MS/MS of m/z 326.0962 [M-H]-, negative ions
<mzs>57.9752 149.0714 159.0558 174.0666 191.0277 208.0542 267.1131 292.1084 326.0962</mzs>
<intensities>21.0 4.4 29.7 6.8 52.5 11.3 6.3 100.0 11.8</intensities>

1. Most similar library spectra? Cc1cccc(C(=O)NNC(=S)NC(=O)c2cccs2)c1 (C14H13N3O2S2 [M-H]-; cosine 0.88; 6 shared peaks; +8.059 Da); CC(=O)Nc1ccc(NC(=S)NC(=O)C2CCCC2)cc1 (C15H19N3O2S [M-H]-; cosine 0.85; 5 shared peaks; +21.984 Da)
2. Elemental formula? C17H17N3O2S
3. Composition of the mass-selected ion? C17H16N3O2S-
4. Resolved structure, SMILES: Cc1cccc(C(=O)NC(=S)NNC(=O)Cc2ccccc2)c1
5. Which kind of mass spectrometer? Orbitrap ID-X
6. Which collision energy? NCE 20
